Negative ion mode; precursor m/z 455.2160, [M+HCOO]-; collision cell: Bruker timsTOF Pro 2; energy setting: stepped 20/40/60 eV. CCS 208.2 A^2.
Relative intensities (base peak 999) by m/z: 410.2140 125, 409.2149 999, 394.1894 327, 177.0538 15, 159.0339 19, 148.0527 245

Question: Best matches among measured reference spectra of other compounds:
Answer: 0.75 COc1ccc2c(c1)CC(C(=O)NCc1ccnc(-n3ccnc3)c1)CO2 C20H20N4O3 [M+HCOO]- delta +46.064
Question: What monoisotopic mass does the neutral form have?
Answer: 410.2206
Question: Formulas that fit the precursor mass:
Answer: C17H35N2O7P (-1.0 ppm), C24H30N2O4 (-6.7 ppm), C19H35FO6S (+9.7 ppm); 79 CHNOPSFCl formulas within 10 ppm
Question: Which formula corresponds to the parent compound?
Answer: C24H30N2O4
Question: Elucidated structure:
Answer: COc1ccc2c(c1)CC(C(=O)NCc1ccccc1CN1CCC(O)CC1)CO2
